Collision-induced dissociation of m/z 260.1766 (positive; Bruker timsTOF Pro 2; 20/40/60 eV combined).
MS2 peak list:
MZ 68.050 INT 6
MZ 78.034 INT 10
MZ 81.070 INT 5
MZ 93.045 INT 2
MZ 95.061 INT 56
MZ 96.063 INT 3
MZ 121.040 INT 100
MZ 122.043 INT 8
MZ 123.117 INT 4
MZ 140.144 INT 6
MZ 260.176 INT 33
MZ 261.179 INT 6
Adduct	[M+H]+
Formula	C15H21N3O
Smiles	O=C(Nc1cccnc1)NC1CCCC(C2CC2)C1
